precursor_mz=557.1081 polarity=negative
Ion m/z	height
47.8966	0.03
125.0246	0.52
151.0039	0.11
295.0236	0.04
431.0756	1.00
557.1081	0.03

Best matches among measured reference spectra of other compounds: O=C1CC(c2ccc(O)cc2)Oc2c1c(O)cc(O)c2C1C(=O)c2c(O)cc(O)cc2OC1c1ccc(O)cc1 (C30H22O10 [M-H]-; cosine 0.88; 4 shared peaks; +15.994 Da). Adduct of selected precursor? [M-H]-. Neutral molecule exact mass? 558.1162. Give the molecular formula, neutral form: C30H22O11. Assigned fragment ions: 431.0756 C24H15O8-; 151.0039 C7H3O4-; 125.0246 C6H5O3-. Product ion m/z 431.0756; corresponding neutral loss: C6H6O3. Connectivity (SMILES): O=C1CC(c2ccc(O)cc2)Oc2c1c(O)cc(O)c2C1C(=O)c2c(O)cc(O)cc2OC1c1ccc(O)c(O)c1. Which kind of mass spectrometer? Orbitrap ID-X. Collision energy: NCE 20%.
